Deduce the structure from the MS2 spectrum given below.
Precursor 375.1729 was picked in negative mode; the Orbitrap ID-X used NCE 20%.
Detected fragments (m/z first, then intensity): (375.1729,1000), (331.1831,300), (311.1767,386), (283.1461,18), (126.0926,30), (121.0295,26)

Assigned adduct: [M-H]-. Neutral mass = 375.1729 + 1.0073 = 376.1802 Da.
Mass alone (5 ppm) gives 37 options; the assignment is C20H25FN2O4, error +0.9 ppm, RDBE 9.
Subformula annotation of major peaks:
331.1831 C19H24FN2O2-, loss of carbon dioxide (CO2)
311.1767 C19H23N2O2-, loss of CHFO2
Rough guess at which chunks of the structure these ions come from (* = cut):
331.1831 *c1ccc(C(=O)N2CCC(NC(=O)C3CCCCC3)CC2)c(F)c1
311.1767 *c1ccc(C(=O)N2CCC(NC(=O)C3CCCCC3)CC2)c(*)c1
So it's O=C(O)c1ccc(C(=O)N2CCC(NC(=O)C3CCCCC3)CC2)c(F)c1, which fits C20H25FN2O4.
